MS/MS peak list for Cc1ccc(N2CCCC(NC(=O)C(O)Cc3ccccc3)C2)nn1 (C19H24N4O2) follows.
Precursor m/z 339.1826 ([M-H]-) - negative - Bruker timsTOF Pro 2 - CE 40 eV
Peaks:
- big peaks: 247.1204 / 108.0568 / 108.0455 / 321.1729 / 119.0506
- mid-size peaks: 146.0615 / 191.1296 / 103.0551 / 91.0550 / 219.1256 / 200.1080 / 174.1044
CCS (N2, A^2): 199.2
